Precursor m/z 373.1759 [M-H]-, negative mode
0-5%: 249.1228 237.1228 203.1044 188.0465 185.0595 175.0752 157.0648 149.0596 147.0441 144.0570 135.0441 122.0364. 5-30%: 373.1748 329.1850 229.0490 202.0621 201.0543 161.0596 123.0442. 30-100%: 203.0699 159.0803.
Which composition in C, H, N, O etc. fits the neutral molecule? C20H26N2O5. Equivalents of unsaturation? 9. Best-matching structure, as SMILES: C1CN(CCCNC(=O)Cc2c(C)c3ccc(O)c(C)c3oc2=O)CCO1. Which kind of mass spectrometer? Orbitrap ID-X. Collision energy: 45% (normalized).
